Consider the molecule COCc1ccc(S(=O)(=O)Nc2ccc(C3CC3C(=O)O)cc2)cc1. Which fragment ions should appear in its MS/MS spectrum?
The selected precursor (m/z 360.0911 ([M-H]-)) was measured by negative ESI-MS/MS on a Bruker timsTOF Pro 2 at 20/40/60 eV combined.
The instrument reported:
+++ (> 30 %) | 360.0919 [C18H18NO5S-]
++ (5–30 %) | 185.0281 [C8H9O3S-], 316.1009 [C17H18NO3S-], 121.0660 [C8H9O-], 132.0818 [C9H10N-]
+ (≤ 5 %) | 285.0823, 168.9967 [C7H5O3S-], 220.1132, 155.0174 [C7H7O2S-], 131.0740 [C9H9N-]
Collision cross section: 191.9
